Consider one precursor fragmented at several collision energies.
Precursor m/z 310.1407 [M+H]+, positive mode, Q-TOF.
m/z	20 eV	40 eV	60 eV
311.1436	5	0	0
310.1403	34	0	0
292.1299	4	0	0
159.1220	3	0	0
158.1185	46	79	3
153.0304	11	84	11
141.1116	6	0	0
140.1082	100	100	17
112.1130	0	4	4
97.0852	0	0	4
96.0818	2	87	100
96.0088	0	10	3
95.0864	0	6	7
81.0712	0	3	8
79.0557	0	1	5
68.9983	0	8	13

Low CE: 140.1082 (C8H14NO+) most intense. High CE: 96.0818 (C6H10N+) most intense.
FRAGMENTS: 158.1185 C8H16NO2+, 153.0304 C6H5N2O3+, 140.1082 C8H14NO+, 96.0818 C6H10N+, 96.0088 C4H2NO2+
FORMULA: C14H19N3O5
SMILES: Cn1c(=O)[nH]cc(C(=O)N2CCCC(CCC(=O)O)C2)c1=O
NAME: 3-[1-(3-methyl-2,4-dioxo-1,2,3,4-tetrahydropyrimidine-5-carbonyl)piperidin-3-yl]propanoic acid
